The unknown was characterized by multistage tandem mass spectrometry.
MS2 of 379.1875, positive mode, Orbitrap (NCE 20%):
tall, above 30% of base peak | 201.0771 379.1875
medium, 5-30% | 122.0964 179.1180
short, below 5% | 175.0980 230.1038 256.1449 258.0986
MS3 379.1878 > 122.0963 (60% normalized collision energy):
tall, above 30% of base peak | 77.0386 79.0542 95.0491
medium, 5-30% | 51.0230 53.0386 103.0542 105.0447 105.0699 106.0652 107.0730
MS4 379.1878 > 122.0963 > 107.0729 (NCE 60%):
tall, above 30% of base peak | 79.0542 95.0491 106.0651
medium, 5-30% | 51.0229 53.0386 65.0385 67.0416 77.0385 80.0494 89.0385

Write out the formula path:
C20H23N6O2+ -(C12H11N5O2)-> C8H12N+ -(CH3)-> C7H9N+
Which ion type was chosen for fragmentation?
[M+H]+
Anyone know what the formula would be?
C20H22N6O2
Can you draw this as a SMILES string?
c1cc(CNC(=O)NCC(=O)Nc2c(C)cccc2C)cc(-n2ccnc2)n1
